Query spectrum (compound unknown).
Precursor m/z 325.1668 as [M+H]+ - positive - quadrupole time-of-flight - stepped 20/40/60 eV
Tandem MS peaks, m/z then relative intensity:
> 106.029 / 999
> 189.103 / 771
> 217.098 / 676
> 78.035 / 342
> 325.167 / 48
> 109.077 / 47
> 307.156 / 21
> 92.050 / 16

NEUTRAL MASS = 324.1586
PRECURSOR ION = C18H21N4O2+
FRAGMENTS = 217.098 C12H13N2O2+; 189.103 C11H13N2O+; 106.029 C6H4NO+
FORMULA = C18H20N4O2
RDBE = 11
GROUPS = amide; pyridine; piperidine
SMILES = Cc1cccnc1NC(=O)C1CCCCN1C(=O)c1cccnc1
